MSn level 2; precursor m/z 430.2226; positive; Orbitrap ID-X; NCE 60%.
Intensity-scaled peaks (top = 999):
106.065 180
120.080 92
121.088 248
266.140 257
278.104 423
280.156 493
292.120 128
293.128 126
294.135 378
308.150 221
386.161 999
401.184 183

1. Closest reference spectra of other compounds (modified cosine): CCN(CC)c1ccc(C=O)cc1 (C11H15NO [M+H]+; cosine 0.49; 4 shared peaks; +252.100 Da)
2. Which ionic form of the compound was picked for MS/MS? [M+H]+
3. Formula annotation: C25H27N5O2
4. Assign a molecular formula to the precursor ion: C25H28N5O2+
5. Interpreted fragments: 386.161 C22H20N5O2+; 294.135 C16H16N5O+; 280.156 C16H18N5+
6. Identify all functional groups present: amide; aniline nitrogen; benzene ring
7. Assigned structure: CCN(CC)c1ccc(-n2nc3cc(C)c(NC(=O)COc4ccccc4)cc3n2)cc1
